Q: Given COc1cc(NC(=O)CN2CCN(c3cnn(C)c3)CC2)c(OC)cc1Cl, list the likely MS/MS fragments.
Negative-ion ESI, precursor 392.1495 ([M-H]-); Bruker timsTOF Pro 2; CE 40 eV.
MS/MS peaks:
392.149 (51); 221.017 (59); 197.997 (406); 182.973 (1000); 182.004 (49); 171.007 (75); 155.987 (50)
